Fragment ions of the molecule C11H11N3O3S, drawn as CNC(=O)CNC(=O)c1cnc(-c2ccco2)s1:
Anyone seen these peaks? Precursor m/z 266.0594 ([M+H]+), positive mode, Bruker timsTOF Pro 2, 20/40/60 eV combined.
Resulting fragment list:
80.050 / 2%, 94.029 / 4%, 110.991 / 14%, 122.006 / 3% (C6H4NS+), 123.014 / 4% (C6H5NS+)
123.998 / 5%, 124.022 / 9% (C6H6NS+), 150.002 / 9% (C7H4NOS+), 151.009 / 6% (C7H5NOS+), 151.034 / 5% (C7H7N2S+)
152.017 / 4% (C7H6NOS+), 177.997 / 16% (C8H4NO2S+), 179.029 / 6% (C8H7N2OS+), 207.023 / 100% (C9H7N2O2S+), 235.018 / 7% (C10H7N2O3S+)
266.060 / 10% (C11H12N3O3S+)
